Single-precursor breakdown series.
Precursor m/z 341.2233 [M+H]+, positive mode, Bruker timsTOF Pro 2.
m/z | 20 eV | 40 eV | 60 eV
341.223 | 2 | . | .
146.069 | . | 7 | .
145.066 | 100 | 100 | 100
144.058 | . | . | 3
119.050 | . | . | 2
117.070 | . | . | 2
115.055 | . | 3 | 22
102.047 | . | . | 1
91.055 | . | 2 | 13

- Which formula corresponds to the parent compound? C21H28N2O2
- What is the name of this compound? 1-cyclopropanecarbonyl-3-ethyl-N-[(5-methyl-1-benzofuran-2-yl)methyl]piperidin-4-amine
- What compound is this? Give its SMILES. CCC1CN(C(=O)C2CC2)CCC1NCc1cc2cc(C)ccc2o1
